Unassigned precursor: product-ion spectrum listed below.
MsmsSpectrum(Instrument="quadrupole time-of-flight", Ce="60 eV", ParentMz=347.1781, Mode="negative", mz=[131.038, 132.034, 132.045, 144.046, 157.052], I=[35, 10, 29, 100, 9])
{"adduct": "[M-H]-", "formula": "C22H24N2O2", "rdbe": "12", "smiles": "C(c1ccccc1)N(C(=O)Cc1c[nH]c2cccc(OCC)c12)C1CC1", "name": "N-benzyl-N-cyclopropyl-2-(4-ethoxy-1H-indol-3-yl)acetamide"}
